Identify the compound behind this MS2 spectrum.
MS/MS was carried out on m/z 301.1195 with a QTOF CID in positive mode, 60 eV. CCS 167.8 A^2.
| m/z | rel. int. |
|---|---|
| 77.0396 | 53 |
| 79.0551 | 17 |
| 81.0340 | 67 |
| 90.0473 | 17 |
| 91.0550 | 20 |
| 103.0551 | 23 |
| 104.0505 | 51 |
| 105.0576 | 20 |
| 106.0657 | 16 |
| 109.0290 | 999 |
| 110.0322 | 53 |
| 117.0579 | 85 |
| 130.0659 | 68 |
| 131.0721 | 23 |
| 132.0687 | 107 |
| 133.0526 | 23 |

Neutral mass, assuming [M+H]+: 301.1195 - 1.0073 = 300.1122 Da.
43 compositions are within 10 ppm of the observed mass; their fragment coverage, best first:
C13H17FN2O5 +0.2 ppm, 99%
C16H16N2O4 +4.1 ppm, 99%
C13H20N2O4S -7.2 ppm, 99%
Result: C16H16N2O4 (+4.1 ppm, RDBE 10). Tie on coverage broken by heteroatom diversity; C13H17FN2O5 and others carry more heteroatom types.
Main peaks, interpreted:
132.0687 C8H8N2+, loss of C8H9O4
130.0659 C9H8N+, loss of C7H9NO4
117.0579 C8H7N+, loss of C8H10NO4
109.0290 C6H5O2+, loss of C10H12N2O2
104.0505 C7H6N+, loss of C9H11NO4
81.0340 C5H5O+, loss of C11H12N2O3
77.0396 C6H5+, loss of C10H12N2O4; phenyl
Final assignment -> 3-methyl-N-[2-methyl-3-(2-oxo-1,3-oxazolidin-3-yl)phenyl]furan-2-carboxamide, C16H16N2O4, Cc1ccoc1C(=O)Nc1cccc(N2CCOC2=O)c1C
